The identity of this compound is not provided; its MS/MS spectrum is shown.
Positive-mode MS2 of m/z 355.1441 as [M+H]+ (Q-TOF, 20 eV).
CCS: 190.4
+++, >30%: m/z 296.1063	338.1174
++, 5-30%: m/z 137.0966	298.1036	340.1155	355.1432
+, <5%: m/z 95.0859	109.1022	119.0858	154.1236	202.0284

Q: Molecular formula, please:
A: C15H22N4O4S
Q: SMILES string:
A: NC(=O)CC(NC(=O)c1ccnc(S(N)(=O)=O)c1)C1CCCCC1
